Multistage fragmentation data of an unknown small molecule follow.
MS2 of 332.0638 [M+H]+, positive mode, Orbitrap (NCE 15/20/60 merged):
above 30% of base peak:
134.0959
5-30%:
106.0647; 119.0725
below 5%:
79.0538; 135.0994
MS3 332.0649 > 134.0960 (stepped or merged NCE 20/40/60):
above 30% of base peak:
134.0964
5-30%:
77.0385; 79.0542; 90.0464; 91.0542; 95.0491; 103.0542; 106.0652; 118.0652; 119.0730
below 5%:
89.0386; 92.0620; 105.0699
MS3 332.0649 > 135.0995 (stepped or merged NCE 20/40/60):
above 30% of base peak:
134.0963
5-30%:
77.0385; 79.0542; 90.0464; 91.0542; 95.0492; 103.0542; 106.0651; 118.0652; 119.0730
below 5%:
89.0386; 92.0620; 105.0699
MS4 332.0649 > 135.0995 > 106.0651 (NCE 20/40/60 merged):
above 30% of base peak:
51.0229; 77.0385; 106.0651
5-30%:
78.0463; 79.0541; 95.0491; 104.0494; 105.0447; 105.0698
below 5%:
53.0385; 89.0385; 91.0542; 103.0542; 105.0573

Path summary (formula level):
C17H19BrNO+ -(C8H7BrO)-> C9H12N+
Chemical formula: C17H18BrNO
What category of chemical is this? Organooxygen compounds / Carbonyl compounds
Best-matching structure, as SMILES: CCc1ccc(NCCC(=O)c2ccc(Br)cc2)cc1
